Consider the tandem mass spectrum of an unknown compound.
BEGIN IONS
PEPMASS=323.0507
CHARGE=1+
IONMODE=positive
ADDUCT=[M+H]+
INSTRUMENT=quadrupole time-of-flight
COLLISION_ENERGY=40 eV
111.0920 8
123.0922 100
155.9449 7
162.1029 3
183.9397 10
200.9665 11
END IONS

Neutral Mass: 322.0429
Precursor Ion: C13H16BrN4O+
Fragments: 200.9665 C6H6BrN2O+; 183.9397 C6H3BrNO+; 155.9449 C5H3BrN+; 123.0922 C7H11N2+; 111.0920 C6H11N2+
Formula: C13H15BrN4O
Rdbe: 8
Groups: amide, pyridine, pyrazole, aryl bromide
Smiles: Cc1nn(C)c(C)c1CNC(=O)c1cncc(Br)c1
